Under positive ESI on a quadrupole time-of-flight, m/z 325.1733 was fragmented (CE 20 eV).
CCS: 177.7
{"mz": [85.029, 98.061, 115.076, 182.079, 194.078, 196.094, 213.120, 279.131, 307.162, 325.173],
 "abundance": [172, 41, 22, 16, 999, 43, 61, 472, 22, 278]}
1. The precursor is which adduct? [M+H]+
2. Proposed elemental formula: C17H22F2N2O2
3. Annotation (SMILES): CCOC1CC1C(=O)NCC1CCN(c2ccc(F)c(F)c2)C1
